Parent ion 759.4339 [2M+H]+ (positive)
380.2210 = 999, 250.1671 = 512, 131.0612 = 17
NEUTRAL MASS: 379.2121
FORMULA: C20H25N7O
RDBE: 12
SMILES: CNC(=O)c1nc(C)c(C)c(N2CCC(NCc3cccc4cn[nH]c34)C2)n1
INSTRUMENT: Bruker timsTOF Pro 2
COLLISION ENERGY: stepped 20/40/60 eV
CCS: 260.1
